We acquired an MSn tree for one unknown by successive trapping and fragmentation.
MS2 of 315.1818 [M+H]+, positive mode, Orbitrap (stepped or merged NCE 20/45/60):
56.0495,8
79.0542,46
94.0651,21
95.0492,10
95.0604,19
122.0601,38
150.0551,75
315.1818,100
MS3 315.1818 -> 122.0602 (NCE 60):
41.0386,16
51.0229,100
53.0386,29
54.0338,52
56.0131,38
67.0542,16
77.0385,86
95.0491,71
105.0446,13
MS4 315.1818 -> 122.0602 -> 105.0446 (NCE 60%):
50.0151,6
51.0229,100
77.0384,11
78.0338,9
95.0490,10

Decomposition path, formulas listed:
C17H23N4O2+ -(C10H15N3O)-> C7H8NO+
1. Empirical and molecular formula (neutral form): C17H22N4O2
2. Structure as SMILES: CCc1cc(C(=O)N2CCC(Cc3cnn(C)c3)C2)cc(=O)[nH]1
